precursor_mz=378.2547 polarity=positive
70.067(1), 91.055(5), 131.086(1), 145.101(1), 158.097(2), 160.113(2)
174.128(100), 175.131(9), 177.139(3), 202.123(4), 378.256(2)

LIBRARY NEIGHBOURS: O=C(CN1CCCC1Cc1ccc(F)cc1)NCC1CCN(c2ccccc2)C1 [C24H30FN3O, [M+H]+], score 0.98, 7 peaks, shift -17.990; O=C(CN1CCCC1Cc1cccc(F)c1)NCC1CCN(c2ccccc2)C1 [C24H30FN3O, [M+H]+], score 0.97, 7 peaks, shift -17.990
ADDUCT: [M+H]+
FORMULA: C24H31N3O
FRAGMENTS: 202.123 C13H16NO+; 174.128 C12H16N+; 91.055 C7H7+
SMILES: O=C(CN1CCCC1Cc1ccccc1)NCC1CCN(c2ccccc2)C1
INSTRUMENT: Bruker timsTOF Pro 2
COLLISION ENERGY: 40 eV
CCS: 190.0
